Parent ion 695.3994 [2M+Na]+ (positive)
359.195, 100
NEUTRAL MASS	336.2049
FORMULA	C18H28N2O4
FRAGMENTS	359.195 C18H28N2NaO4+
INSTRUMENT	Bruker timsTOF Pro 2
COLLISION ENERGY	40 eV
CCS	253.6
